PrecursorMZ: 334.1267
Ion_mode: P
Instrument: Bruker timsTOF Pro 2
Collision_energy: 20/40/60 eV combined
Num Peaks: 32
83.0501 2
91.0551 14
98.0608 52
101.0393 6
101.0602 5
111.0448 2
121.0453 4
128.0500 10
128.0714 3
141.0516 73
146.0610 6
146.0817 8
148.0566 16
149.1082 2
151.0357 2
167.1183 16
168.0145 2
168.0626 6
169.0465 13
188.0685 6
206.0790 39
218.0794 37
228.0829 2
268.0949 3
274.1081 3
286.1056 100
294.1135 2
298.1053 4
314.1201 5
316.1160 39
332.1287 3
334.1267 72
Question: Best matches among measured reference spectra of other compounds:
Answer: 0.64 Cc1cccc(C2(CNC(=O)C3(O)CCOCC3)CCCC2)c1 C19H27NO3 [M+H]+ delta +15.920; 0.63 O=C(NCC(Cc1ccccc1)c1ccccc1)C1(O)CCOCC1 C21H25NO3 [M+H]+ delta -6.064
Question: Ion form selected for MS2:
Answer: [M+H]+
Question: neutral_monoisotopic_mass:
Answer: 333.1188
Question: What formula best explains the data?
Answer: C15H18F3NO4
Question: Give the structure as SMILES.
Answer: O=C(NC(CO)c1ccccc1C(F)(F)F)C1(O)CCOCC1
Question: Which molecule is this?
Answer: 4-hydroxy-N-{2-hydroxy-1-[2-(trifluoromethyl)phenyl]ethyl}oxane-4-carboxamide
